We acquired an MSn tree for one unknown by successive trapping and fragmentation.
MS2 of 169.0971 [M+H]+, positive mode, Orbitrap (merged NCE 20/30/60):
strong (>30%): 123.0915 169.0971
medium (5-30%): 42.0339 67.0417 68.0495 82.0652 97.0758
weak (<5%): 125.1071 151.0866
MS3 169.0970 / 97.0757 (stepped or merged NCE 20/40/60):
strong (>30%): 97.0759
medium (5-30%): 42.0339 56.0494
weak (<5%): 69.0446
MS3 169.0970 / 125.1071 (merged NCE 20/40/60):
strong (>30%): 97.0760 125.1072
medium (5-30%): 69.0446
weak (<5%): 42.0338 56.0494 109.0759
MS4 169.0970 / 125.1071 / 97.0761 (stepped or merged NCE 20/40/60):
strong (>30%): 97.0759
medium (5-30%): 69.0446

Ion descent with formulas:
C8H13N2O2+, minus C3H4O2 gives C5H9N2+
C8H13N2O2+, minus CO2 gives C7H13N2+, minus C2H4 gives C5H9N2+
Question: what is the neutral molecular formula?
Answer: C8H12N2O2
Question: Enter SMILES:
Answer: Cc1n[nH]c(C)c1C(C)C(=O)O
